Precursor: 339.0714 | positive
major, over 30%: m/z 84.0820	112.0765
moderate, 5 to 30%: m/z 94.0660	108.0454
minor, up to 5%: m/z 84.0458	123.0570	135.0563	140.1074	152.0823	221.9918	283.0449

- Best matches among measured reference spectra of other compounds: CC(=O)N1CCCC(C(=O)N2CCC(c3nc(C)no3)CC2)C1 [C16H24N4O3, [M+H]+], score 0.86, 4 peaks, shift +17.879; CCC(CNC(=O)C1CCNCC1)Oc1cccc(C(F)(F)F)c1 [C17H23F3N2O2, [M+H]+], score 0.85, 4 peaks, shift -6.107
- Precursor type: [M+H]+
- Best-fit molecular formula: C15H19BrN2O2
- 2D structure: CCC(=O)N1CCC(C(=O)Nc2ccc(Br)cc2)CC1
- Name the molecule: N-(4-bromophenyl)-1-propanoylpiperidine-4-carboxamide
- MS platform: Bruker timsTOF Pro 2
- CE: 40 eV
